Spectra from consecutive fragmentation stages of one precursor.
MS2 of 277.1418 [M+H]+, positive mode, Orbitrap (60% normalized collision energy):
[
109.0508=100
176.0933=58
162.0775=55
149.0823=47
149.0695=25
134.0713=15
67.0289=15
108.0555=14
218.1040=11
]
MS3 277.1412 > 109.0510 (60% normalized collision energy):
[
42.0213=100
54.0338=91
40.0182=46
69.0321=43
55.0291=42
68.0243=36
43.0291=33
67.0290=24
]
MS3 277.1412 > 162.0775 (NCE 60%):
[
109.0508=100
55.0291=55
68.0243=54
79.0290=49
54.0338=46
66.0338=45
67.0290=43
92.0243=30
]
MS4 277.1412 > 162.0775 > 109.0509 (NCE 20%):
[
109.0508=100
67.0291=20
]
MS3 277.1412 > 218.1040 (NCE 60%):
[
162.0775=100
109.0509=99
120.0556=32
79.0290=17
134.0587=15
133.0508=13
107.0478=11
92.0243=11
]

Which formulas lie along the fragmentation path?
C12H17N6O2+ -(C5H9NO2)-> C7H8N5+ -(C3H3N)-> C4H5N4+
C12H17N6O2+ -(C2H5NO)-> C10H12N5O+
FORMULA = C12H16N6O2
SMILES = CNC(=O)C1CN(c2cc(C)nc3ncnn23)CCO1
